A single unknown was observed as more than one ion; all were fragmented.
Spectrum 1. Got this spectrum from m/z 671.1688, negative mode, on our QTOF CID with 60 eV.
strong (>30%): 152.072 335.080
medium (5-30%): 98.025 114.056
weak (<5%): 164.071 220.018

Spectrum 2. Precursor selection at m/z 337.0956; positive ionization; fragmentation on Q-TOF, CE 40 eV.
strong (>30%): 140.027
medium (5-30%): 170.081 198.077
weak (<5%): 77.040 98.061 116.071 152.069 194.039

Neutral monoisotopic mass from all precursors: 336.0880 from 671.1688 as [2M-H]-, 336.0883 from 337.0956 as [M+H]+.
{"formula": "C16H17ClN2O4", "fragments": "from the [M+H]+ precursor, 198.077 C9H12NO4+, 170.081 C8H12NO3+, 140.027 C7H7ClN+, 116.071 C5H10NO2+, 98.061 C5H8NO+", "smiles": "c1cc(Cl)ccc1N1CC(C(=O)N2CCC(C(=O)O)C2)CC1=O"}
